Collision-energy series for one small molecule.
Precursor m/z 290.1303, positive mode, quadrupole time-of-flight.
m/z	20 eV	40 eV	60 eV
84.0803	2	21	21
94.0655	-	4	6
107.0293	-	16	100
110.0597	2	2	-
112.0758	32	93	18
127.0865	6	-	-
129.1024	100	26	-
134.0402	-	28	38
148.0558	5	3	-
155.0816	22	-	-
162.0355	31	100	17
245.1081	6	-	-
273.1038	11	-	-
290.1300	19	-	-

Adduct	[M+H]+
Fragments	273.1038 C15H14FN2O2+; 162.0355 C9H5FNO+; 155.0816 C7H11N2O2+; 134.0402 C8H5FN+; 129.1024 C6H13N2O+; 112.0758 C6H10NO+; 84.0803 C5H10N+
Formula	C15H16FN3O2
Smiles	NC(=O)C1CCN(C(=O)c2cc3cc(F)ccc3[nH]2)CC1
